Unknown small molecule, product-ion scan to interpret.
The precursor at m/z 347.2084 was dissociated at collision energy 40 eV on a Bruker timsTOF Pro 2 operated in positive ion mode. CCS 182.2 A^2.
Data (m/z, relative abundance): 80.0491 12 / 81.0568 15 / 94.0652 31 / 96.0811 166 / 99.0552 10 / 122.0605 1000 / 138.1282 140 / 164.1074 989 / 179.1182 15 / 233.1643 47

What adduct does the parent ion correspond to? [M+H]+
Which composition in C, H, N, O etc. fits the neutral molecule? C18H26N4O3
Assigned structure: O1CC(NC(=O)c2cc(C)n(C(C)C)c2C)C(Oc2cnn(C)c2)C1
